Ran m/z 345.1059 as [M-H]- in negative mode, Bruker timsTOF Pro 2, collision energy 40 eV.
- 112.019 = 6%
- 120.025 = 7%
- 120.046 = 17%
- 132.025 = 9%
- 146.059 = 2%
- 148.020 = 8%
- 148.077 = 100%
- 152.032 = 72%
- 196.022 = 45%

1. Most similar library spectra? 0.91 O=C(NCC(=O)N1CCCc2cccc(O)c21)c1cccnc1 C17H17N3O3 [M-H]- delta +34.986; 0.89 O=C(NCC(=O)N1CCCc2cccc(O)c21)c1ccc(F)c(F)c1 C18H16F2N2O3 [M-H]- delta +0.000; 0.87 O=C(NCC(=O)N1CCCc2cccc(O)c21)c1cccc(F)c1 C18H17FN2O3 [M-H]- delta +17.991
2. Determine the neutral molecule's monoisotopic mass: 346.1129
3. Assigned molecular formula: C18H16F2N2O3
4. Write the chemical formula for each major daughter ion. 196.022 C9H4F2NO2-; 152.032 C8H4F2N-; 148.077 C9H10NO-
5. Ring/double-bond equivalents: 11
6. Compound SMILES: O=C(NCC(=O)N1CCCc2cccc(O)c21)c1ccc(F)cc1F
